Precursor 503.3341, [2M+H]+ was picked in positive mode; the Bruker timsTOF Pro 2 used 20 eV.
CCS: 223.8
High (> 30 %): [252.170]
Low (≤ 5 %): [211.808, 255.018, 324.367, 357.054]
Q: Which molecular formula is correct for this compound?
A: C13H21N3O2
